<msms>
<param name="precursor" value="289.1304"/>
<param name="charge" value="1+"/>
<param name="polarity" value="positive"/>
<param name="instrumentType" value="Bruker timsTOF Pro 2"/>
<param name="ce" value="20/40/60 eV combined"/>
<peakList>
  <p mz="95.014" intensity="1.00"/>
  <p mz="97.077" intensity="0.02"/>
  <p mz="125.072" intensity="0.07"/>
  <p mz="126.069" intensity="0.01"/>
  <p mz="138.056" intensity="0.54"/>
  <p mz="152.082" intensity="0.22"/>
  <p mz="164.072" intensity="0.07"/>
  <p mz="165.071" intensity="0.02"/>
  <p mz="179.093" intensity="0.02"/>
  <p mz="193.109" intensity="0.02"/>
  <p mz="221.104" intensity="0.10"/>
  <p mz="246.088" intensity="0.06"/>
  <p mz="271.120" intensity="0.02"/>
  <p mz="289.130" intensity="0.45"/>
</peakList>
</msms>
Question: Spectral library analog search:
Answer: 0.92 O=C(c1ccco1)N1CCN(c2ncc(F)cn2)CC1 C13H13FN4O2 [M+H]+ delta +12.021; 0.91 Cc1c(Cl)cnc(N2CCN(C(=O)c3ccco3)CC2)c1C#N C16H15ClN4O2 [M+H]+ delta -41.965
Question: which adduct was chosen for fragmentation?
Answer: [M+H]+
Question: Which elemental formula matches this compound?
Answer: C14H16N4O3
Question: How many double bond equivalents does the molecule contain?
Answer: 9
Question: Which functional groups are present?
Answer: amide, piperazine, furan
Question: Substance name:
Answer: 3-[4-(furan-2-carbonyl)piperazin-1-yl]-1-methyl-1,2-dihydropyrazin-2-one
Question: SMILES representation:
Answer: Cn1ccnc(N2CCN(C(=O)c3ccco3)CC2)c1=O
